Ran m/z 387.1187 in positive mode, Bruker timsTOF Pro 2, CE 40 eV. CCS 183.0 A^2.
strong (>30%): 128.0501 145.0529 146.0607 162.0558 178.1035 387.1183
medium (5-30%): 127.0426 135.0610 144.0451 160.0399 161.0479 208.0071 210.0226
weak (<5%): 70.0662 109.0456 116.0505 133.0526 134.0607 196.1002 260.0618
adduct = [M+H]+
neutral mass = 386.1100
precursor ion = C20H20FN2O3S+
formula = C20H19FN2O3S
groups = sulfonamide; benzene ring; pyridine; pyrrolidine; aryl fluoride
smiles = O=c1ccc2cc(S(=O)(=O)N3CCCC3Cc3ccc(F)cc3)ccc2[nH]1
